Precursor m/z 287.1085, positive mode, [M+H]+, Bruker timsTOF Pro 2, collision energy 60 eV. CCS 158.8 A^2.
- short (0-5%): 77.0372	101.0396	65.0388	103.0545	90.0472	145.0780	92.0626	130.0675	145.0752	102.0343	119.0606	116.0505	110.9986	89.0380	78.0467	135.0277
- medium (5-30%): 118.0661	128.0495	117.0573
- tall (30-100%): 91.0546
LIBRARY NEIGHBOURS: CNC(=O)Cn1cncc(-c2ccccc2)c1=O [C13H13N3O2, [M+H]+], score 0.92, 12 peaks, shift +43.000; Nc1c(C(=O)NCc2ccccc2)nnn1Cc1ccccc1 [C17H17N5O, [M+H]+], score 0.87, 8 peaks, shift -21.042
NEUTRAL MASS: 286.1001
FORMULA: C13H14N6S
DIAGNOSTIC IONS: 91.0546 = benzyl/tropylium; 77.0372 = phenyl
SMILES: Cc1nsc(NCc2ccc(Cn3cncn3)cc2)n1
